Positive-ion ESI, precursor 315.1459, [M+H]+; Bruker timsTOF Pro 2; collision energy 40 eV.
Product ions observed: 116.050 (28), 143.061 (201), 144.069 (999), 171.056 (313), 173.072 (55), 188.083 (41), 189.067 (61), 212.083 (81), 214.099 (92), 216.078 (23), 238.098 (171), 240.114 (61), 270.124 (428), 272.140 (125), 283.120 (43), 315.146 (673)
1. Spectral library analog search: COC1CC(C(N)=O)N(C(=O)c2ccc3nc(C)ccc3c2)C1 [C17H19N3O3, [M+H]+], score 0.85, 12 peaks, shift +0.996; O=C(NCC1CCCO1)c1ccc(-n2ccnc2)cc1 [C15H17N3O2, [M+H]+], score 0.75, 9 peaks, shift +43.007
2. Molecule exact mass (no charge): 314.1379
3. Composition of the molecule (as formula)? C16H18N4O3
4. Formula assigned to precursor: C16H19N4O3+
5. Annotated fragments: 270.124 C15H16N3O2+; 171.056 C10H7N2O+; 144.069 C9H8N2+
6. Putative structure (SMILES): COC1CC(C(N)=O)N(C(=O)c2ccc(-n3ccnc3)cc2)C1
